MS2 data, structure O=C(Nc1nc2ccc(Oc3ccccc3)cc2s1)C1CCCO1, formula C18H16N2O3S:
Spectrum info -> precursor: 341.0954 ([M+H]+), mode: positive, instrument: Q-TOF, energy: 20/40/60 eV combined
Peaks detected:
mz,intensity
71.0494,14
123.0143,4
150.0254,36
243.0590,100
245.0571,6
269.0383,3
341.0958,80
CCS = 185.3
